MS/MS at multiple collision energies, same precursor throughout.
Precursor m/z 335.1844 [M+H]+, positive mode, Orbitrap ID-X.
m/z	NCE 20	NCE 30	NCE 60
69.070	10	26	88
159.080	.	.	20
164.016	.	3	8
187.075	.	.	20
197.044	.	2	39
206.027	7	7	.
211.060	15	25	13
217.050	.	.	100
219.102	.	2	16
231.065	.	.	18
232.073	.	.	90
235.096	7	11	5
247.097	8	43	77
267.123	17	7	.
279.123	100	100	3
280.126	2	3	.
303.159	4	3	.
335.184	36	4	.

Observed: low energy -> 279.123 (C15H19O5+) base peak; high energy -> 217.050 (C12H9O4+) base peak.
Which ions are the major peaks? 279.123 C15H19O5+, 267.123 C14H19O5+, 247.097 C14H15O4+, 235.096 C13H15O4+, 232.073 C13H12O4+, 231.065 C13H11O4+, 219.102 C13H15O3+, 217.050 C12H9O4+
Based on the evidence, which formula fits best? C19H26O5
In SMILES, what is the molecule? COC(=O)c1c2c(c(OC)c3c1CCC(C)(C)O3)OC(C)(C)CC2
